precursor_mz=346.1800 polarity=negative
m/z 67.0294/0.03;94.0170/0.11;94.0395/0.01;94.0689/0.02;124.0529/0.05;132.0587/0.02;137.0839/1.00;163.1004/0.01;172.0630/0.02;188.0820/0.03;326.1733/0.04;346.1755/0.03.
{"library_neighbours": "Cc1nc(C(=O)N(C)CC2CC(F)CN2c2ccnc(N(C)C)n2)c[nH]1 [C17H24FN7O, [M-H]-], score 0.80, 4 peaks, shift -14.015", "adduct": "[M-H]-", "candidate_formulas": "C16H22FN7O (+0.8 ppm), C15H29N3O4S (-1.7 ppm), C21H24F3N (+3.4 ppm), C13H28F3N3O2S (+5.3 ppm), C18H25N3O4 (+8.0 ppm); 34 CHNOPSFCl formulas within 10 ppm", "formula": "C16H22FN7O", "fragments": "326.1733 C16H20N7O-; 124.0529 C5H6N3O-; 67.0294 C3H3N2-", "smiles": "CN(CC1CC(F)CN1c1ccnc(N(C)C)n1)C(=O)c1cn[nH]c1", "instrument": "Bruker timsTOF Pro 2", "collision_energy": "40 eV", "ccs": "191.7"}
